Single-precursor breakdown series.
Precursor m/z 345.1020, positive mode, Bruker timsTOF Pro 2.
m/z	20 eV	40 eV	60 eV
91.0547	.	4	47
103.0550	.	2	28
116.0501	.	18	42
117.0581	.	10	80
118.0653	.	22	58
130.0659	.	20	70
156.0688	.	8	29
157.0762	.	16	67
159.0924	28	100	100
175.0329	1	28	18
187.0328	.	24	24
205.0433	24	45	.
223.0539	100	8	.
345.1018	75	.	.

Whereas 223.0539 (C10H11N2O2S+) is the most intense fragment under gentle conditions, 159.0924 (C10H11N2+) prevails under harsh ones.
1. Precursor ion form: [M+H]+
2. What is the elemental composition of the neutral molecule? C16H16N4O3S
3. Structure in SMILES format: Cc1ccccc1-n1ccnc1S(=O)(=O)Cc1noc(C2CC2)n1
